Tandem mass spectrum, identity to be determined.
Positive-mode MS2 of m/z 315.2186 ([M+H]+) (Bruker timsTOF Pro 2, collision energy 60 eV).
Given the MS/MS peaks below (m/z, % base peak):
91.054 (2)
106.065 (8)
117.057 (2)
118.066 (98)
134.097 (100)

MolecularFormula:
C18H26N4O
Inferred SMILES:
CCc1cccnc1C(C)NCC1CCOC1c1cnn(C)c1
